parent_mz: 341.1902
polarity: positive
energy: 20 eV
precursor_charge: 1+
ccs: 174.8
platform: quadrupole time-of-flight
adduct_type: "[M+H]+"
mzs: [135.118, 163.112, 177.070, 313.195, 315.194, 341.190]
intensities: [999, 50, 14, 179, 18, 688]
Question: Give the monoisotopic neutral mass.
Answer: 340.1821
Question: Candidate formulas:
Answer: C17H28N2O3S (+2.5 ppm), C15H25FN6S (-4.8 ppm), C18H21FN6 (+5.1 ppm), C17H31ClF2S (+7.7 ppm), C12H26F2N6OS (-8.1 ppm); 40 CHNOPSFCl formulas within 10 ppm
Question: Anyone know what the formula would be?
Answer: C17H28N2O3S
Question: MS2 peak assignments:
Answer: 313.195 C16H29N2O2S+; 163.112 C11H15O+; 135.118 C10H15+
Question: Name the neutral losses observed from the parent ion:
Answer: CO (carbon monoxide) to 313.195
Question: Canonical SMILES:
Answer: CS(=O)(=O)N1CCCN(C(=O)C23CC4CC(CC(C4)C2)C3)CC1
